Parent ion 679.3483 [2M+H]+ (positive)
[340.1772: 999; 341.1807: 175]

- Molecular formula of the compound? C18H21N5O2
- Which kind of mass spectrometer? Bruker timsTOF Pro 2
- Energy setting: 20 eV
- Collision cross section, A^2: 255.6
